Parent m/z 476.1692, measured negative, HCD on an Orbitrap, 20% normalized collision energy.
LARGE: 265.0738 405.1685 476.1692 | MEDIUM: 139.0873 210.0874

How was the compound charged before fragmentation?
[M-H]-
Neutral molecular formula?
C22H28ClN5O5
Precursor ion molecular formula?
C22H27ClN5O5-
Predicted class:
Organic acids and derivatives > Peptidomimetics > Hybrid peptides
Detected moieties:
carboxylic acid, amide, aniline nitrogen, nitrile, benzene ring, pyrrolidine, aryl chloride
Annotation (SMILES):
CC(C)(C)C(NC(=O)c1ccc(N)c(Cl)c1)C(=O)N1CCCC1C(=O)NC(C#N)CC(=O)O
